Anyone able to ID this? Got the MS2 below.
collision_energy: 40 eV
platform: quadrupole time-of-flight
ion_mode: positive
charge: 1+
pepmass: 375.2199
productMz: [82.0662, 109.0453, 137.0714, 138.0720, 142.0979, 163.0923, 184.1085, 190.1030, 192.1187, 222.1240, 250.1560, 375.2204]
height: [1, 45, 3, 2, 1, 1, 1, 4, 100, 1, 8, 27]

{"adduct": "[M+H]+", "formula": "C20H27FN4O2", "smiles": "CC(=O)N1CCC2C(C1)NC(=O)N2C1CCN(Cc2cccc(F)c2)CC1"}
